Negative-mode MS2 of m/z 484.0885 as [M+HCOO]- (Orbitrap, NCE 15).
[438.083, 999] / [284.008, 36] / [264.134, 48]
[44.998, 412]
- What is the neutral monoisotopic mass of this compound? 439.0907
- From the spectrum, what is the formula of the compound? C19H23BrFN3O3
- Ion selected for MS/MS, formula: C20H24BrFN3O5-
- Which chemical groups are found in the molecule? amide; lactam; benzene ring; piperidine; aryl fluoride; aryl bromide
- Report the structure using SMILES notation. CC1CCNC(=O)C1NC(=O)C1CCCCN1C(=O)c1ccc(Br)c(F)c1
